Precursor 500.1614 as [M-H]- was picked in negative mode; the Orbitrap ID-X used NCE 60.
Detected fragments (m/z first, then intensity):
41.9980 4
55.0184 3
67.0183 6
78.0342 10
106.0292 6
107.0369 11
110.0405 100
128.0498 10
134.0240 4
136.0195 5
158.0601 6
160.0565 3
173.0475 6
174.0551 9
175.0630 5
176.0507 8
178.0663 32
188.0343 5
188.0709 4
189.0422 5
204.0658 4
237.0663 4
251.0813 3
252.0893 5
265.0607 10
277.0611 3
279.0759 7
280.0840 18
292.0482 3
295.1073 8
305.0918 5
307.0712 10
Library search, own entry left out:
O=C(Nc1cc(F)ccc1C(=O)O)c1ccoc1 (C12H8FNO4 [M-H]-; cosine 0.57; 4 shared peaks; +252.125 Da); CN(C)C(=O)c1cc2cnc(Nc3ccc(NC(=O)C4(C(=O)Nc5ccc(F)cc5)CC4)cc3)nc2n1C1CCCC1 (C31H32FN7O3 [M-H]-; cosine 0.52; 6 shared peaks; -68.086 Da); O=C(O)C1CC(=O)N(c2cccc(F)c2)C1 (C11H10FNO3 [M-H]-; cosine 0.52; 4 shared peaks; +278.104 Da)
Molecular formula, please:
C28H24FN3O5
Identity:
Cabozantinib
Proposed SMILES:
c1cnc2cc(OC)c(OC)cc2c1Oc1ccc(NC(=O)C2(C(=O)Nc3ccc(F)cc3)CC2)cc1
